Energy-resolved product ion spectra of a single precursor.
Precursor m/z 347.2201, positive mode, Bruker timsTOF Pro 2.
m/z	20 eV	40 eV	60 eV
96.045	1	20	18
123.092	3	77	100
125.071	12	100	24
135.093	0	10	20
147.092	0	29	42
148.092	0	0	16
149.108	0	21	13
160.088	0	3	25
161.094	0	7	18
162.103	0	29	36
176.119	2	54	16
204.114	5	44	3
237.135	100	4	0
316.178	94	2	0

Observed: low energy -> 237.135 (C11H17N4O2+) base peak; high energy -> 123.092 (C7H11N2+) base peak.
Which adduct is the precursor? [M+H]+. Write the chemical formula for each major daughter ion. 316.178 C16H22N5O2+; 237.135 C11H17N4O2+; 204.114 C11H14N3O+; 176.119 C10H14N3+; 162.103 C9H12N3+; 160.088 C9H10N3+; 149.108 C9H13N2+; 147.092 C9H11N2+. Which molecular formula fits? C17H26N6O2. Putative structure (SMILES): CCCc1noc(CNC2CC(=O)N(C)C2c2c(C)nn(C)c2C)n1.
